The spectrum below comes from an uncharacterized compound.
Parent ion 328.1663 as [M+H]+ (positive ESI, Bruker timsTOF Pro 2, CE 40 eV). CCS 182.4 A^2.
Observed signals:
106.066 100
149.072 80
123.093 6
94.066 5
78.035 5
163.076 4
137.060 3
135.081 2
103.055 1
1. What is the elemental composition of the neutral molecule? C18H21N3O3
2. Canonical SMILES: COc1cccc2c1OCC(NC(=O)NCCc1ccccn1)C2
3. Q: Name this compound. 3-(8-methoxy-3,4-dihydro-2H-1-benzopyran-3-yl)-1-[2-(pyridin-2-yl)ethyl]urea
